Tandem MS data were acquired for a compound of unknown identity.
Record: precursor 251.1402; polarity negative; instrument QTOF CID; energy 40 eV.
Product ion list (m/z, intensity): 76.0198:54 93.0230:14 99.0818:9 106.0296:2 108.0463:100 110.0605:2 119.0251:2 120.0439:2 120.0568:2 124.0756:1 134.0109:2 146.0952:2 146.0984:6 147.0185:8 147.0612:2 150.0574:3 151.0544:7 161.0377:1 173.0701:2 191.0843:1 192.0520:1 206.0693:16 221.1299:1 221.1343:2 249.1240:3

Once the [M-H]- adduct is accounted for, M = 251.1402 + 1.0073 = 252.1475 Da.
The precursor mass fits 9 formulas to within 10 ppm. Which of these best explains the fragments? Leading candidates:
C13H20N2O3 +0.3 ppm, 91%
C10H21FN2O4 -4.2 ppm, 79%
C11H17FN6 -9.5 ppm, 35%
The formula C13H20N2O3 best accounts for the observed fragments, at +0.3 ppm and RDBE 5.
Subformula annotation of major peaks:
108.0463 C6H6NO-, loss of C7H13NO2
99.0818 C6H11O-, loss of C7H8N2O2
93.0230 C5H3NO-, loss of C8H16NO2
76.0198 C5H2N-, loss of C8H17NO3
Parts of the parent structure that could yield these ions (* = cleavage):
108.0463 *c1ccc(OC)nc1
99.0818 *C(C)(CO)C(C)C
93.0230 *Oc1ccc(*)cn1
76.0198 *c1ccc(*)nc1
The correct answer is N-(1-hydroxy-2,3-dimethylbutan-2-yl)-6-methoxypyridine-3-carboxamide, C13H20N2O3, SMILES COc1ccc(C(=O)NC(C)(CO)C(C)C)cn1.
